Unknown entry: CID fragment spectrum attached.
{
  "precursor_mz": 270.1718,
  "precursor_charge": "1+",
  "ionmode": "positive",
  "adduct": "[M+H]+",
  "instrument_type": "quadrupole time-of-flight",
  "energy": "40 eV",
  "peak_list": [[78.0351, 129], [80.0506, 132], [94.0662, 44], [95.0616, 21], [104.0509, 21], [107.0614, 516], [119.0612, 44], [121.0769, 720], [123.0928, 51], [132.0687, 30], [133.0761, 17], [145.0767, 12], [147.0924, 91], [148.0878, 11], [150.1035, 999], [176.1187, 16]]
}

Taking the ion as [M+H]+, the neutral mass is 270.1718 - 1.0073 = 269.1645 Da.
Considering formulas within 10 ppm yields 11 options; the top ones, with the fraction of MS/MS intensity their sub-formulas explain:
C15H19N5 +1.8 ppm, 100%
C12H20FN5O -2.5 ppm, 100%
C14H24ClN3 -5.0 ppm, 92%
C14H23NO4 +6.7 ppm, 11%
C10H25FN3O2P -8.6 ppm, 12%
Rather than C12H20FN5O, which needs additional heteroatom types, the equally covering C15H19N5 is selected (+1.8 ppm, RDBE 9).
Which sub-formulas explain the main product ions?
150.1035 C8H12N3+, loss of C7H8N2
147.0924 C9H11N2+, loss of C6H9N3
132.0687 C8H8N2+, loss of C7H12N3
123.0928 C7H11N2+, loss of C8H9N3
121.0769 C7H9N2+, loss of C8H11N3
119.0612 C7H7N2+, loss of C8H13N3
107.0614 C6H7N2+, loss of C9H13N3
80.0506 C5H6N+, loss of C10H14N4
78.0351 C5H4N+, loss of C10H16N4
Here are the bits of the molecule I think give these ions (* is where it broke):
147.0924 *CCN(CC*)c1ccccn1
107.0614 *c1nc(C)cnc1C
80.0506 *c1ccccn1
78.0351 *c1ccccn1
What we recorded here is 2,5-dimethyl-3-[4-(pyridin-2-yl)piperazin-1-yl]pyrazine, with formula C15H19N5 and SMILES Cc1cnc(C)c(N2CCN(c3ccccn3)CC2)n1.
